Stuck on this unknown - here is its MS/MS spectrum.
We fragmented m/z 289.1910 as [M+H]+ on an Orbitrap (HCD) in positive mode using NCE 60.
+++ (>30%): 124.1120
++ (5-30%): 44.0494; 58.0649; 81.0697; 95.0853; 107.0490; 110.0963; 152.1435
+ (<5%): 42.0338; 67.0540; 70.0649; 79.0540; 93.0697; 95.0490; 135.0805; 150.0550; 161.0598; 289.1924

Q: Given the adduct [M+H]+, what is the neutral mass? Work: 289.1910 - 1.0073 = 288.1837 Da.
6 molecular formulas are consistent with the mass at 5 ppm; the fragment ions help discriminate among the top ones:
C17H24N2O2 -0.2 ppm, 100%
C10H24N8S -2.6 ppm, 94%
C12H25ClN6 +2.8 ppm, 94%
C14H25FN2O3 -4.2 ppm, 93%
Second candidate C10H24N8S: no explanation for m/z 107.0490. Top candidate C17H24N2O2: C7H7O+.
C17H24N2O2 accounts for the largest share of fragment intensity and is selected (-0.2 ppm, RDBE 7).
My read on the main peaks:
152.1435 C10H18N+, loss of C7H7NO2
124.1120 C8H14N+, loss of C9H11NO2
110.0963 C7H12N+, loss of C10H13NO2
107.0490 C7H7O+, loss of C10H18N2O
95.0853 C7H11+, loss of C10H14N2O2
81.0697 C6H9+, loss of C11H16N2O2
67.0540 C5H7+, loss of C12H18N2O2
58.0649 C3H8N+, loss of C14H17NO2
44.0494 C2H6N+, loss of C15H19NO2
Structural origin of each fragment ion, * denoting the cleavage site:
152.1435 *CCCN1CC2CCCC2C1
124.1120 *CN1CC2CCCC2C1
110.0963 *N1CC2CCCC2C1
107.0490 *COc1ccc(*)cc1
Everything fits NC(=O)c1ccc(OCCCN2CC3CCCC3C2)cc1, a C17H24N2O2 molecule.
